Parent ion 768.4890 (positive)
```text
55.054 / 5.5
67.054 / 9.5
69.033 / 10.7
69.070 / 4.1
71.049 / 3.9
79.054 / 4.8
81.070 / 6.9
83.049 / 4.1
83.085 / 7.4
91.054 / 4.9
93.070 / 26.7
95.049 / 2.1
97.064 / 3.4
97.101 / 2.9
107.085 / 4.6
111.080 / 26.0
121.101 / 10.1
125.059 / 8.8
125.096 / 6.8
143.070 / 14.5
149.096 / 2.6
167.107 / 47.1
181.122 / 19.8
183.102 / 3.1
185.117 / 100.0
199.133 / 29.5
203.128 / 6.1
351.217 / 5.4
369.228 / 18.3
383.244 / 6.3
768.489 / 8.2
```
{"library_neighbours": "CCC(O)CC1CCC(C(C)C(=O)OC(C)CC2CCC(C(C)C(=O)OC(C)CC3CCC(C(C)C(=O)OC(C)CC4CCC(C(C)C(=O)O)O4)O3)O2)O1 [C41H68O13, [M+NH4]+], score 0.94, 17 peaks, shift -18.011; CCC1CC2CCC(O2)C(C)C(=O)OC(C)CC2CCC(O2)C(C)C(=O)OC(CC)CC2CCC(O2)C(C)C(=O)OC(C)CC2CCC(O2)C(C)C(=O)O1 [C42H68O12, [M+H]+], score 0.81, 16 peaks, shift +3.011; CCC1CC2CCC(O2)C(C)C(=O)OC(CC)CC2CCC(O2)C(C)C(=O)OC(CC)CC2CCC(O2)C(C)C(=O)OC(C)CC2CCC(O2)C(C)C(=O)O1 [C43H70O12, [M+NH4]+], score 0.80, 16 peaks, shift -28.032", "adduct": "[M+NH4]+", "formula": "C41H66O12", "np_class": "Polyketides / Polyethers / Macrotetrolides", "smiles": "CCC1CC2CCC(O2)C(C)C(=O)OC(C)CC2CCC(O2)C(C)C(=O)OC(C)CC2CCC(O2)C(C)C(=O)OC(C)CC2CCC(O2)C(C)C(=O)O1", "name": "Monactin", "instrument": "Orbitrap ID-X", "collision_energy": "stepped or merged NCE 20/30/60"}
